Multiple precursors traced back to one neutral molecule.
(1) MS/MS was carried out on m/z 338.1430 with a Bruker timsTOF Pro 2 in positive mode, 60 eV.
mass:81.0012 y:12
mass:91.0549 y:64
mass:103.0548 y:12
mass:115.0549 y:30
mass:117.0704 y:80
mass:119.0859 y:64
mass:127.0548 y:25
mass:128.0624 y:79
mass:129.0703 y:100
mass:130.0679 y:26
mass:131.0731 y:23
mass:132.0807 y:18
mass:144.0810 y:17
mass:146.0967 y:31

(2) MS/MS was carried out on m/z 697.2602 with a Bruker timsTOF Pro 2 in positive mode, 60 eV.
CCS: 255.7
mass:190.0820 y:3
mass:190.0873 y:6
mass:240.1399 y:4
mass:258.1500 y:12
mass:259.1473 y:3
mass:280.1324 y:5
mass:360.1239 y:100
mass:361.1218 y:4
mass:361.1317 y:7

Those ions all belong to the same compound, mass 337.1357 from 338.1430 as [M+H]+, 337.1355 from 697.2602 as [2M+Na]+.
Formula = C17H23NO4S
Fragments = from the [2M+Na]+ precursor, 360.1239 C17H23NNaO4S+; 190.0820 C9H13NNaO2+
Smiles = c1ccc2c(c1)CCN(C(=O)CC1(CS(C)(=O)=O)CC1)C2CO
